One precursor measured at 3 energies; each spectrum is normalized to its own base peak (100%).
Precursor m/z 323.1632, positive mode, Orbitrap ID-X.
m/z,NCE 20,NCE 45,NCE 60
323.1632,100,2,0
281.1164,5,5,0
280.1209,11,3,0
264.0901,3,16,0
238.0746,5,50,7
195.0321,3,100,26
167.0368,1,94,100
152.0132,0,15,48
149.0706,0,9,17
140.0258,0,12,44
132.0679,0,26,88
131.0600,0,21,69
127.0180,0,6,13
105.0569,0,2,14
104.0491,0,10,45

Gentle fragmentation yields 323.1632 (C16H24ClN4O+) as the main ion, while stronger fragmentation makes 167.0368 (C8H8ClN2+) the main ion.
Adduct: [M+H]+
Fragments: 280.1209 C14H19ClN3O+; 264.0901 C13H15ClN3O+; 238.0746 C11H13ClN3O+; 195.0321 C9H8ClN2O+; 167.0368 C8H8ClN2+; 132.0679 C8H8N2+; 131.0600 C8H7N2+
Formula: C16H23ClN4O
Smiles: CC(C)N1CCN(C(=O)c2cc(NC3CC3)ncc2Cl)CC1
